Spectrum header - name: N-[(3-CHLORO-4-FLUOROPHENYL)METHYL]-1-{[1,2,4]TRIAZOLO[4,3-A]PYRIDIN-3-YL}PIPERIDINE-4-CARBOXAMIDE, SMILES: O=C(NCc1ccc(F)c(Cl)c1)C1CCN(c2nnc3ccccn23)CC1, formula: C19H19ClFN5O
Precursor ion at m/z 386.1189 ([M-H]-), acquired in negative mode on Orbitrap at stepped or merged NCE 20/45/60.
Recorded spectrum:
strong (>30%): 386.1190 133.0513
medium (5-30%): 252.0591 240.0590
